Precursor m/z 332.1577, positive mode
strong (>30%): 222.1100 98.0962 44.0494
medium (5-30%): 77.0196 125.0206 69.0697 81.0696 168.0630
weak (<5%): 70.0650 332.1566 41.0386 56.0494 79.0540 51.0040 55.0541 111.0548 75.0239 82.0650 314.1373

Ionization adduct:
[M+H]+
Formulas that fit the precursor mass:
C15H20F3N3O2 (-1.0 ppm), C17H24ClF2NO (-3.1 ppm), C12H21N5O6 (+3.7 ppm); 21 CHNOPSFCl formulas within 5 ppm
Which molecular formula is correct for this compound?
C15H20F3N3O2
Interpreted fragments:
222.1100 C10H15F3NO+; 98.0962 C6H12N+; 44.0494 C2H6N+
What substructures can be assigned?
amide, piperidine, pyrimidine, trifluoromethyl
Enter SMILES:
Cc1cnc(OCC2CCCN(C(=O)CCC(F)(F)F)C2)nc1
Instrument:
Orbitrap ID-X, MSn scans merged into one pseudo-MS2
Energy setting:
stepped or merged NCE 15/20/40/60
